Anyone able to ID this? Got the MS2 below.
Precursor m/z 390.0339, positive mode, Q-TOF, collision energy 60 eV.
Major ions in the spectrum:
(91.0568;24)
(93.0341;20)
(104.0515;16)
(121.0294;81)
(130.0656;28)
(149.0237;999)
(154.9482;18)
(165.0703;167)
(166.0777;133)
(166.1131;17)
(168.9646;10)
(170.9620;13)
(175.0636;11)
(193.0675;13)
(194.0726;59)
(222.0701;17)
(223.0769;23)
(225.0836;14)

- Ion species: [M+H]+
- What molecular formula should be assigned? C18H16BrNO4
- Structure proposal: O=C(c1cccc2c1OCO2)N1CCOC(c2ccc(Br)cc2)C1
